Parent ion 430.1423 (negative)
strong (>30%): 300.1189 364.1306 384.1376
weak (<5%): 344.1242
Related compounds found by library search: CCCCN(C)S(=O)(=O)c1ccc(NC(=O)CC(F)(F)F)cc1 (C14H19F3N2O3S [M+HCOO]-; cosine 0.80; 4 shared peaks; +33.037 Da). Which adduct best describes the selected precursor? [M+HCOO]-. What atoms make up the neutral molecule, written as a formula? C18H22F3N3OS. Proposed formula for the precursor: C19H23F3N3O3S-. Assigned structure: Cc1ccc2sc(CN3CCCC(CNC(=O)CC(F)(F)F)C3)nc2c1. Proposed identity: 3,3,3-trifluoro-N-({1-[(5-methyl-1,3-benzothiazol-2-yl)methyl]piperidin-3-yl}methyl)propanamide. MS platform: Bruker timsTOF Pro 2. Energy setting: 20 eV. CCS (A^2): 206.7.
